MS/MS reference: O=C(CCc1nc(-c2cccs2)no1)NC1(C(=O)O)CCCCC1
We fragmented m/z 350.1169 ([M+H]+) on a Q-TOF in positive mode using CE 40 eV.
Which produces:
(72.0446, 3) [C3H6NO+] (79.0547, 3) [C6H7+] (81.0701, 20) [C6H9+] (98.0969, 42) [C6H12N+] (100.0226, 10) (100.0397, 20) [C4H6NO2+] (125.0166, 6) [C5H5N2S+] (127.0761, 3) [C7H11O2+] (136.0223, 38) (151.0329, 5) [C7H7N2S+] (152.0178, 3) (152.1077, 9) [C9H14NO+] (179.0281, 100) [C8H7N2OS+] (180.1027, 6) [C10H14NO2+] (181.0252, 6) [C7H5N2O4+] (207.0226, 10) [C9H7N2O2S+]
